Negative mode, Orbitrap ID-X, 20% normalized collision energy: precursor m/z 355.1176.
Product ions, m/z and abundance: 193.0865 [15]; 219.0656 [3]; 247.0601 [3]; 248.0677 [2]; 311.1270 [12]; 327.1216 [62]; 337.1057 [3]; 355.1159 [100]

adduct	[M-H]-
neutral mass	356.1260
formula	C20H20O6
class	Flavans
name	(2S,3S)-3,5,7-Trihydroxy-2-(4-hydroxyphenyl)-8-(3-methylbut-2-enyl)-2,3-dihydrochromen-4-one
smiles	c12c(O)cc(O)c(CC=C(C)C)c1OC(c1ccc(O)cc1)C(O)C2=O
